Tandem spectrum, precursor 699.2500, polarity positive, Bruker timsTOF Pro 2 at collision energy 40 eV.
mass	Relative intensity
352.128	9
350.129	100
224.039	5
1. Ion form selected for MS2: [2M+H]+
2. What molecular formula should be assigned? C15H19N5O3S
